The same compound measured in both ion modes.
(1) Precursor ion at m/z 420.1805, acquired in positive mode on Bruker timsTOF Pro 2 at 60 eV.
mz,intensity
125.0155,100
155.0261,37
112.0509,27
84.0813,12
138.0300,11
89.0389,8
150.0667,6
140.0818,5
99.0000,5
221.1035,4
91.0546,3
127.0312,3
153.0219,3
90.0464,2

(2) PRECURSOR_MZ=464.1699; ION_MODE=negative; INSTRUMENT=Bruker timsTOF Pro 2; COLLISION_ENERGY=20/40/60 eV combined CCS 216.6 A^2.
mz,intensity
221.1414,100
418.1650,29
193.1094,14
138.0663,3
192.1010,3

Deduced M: 419.1732 from 420.1805 as [M+H]+, 419.1717 from 464.1699 as [M+HCOO]-.
- What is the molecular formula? C20H26ClN5O3
- Product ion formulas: from the [M+HCOO]- precursor, 418.1650 C20H25ClN5O3-; 221.1414 C11H17N4O-; 193.1094 C9H13N4O-
- SMILES: Clc1ccc(CNC(=O)N2CCC(Nc3cc(OCC)ncn3)CC2)c(OC)c1
